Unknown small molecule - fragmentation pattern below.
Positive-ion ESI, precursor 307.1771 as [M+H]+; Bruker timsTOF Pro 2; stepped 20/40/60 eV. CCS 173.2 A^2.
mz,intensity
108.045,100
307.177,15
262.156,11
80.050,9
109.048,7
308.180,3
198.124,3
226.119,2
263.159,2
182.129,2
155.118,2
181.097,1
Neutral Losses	CH3NO (formamide (or NH3 + CO)) to 262.156
Formula	C15H22N4O3
Smiles	O=C(N)C1(N2CCN(C(=O)c3cccn3C)CC2)CCOC1
Name	3-[4-(1-methyl-1H-pyrrole-2-carbonyl)piperazin-1-yl]oxolane-3-carboxamide
